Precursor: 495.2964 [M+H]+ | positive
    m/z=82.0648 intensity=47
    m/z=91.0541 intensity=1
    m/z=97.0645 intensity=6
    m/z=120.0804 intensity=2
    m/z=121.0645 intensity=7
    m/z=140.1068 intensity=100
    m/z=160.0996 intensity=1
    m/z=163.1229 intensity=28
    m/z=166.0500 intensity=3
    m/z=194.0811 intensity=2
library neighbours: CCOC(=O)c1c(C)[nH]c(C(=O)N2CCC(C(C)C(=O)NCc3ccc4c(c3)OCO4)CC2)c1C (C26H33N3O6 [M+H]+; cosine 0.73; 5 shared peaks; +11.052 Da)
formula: C28H38N4O4
smiles: C(=O)(C(C)C1CCN(C(=O)c2[nH]c(C)c(C(=O)OCC)c2C)CC1)N1CCN(c2ccccc2)CC1
instrument: Orbitrap ID-X
collision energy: 60% (normalized)
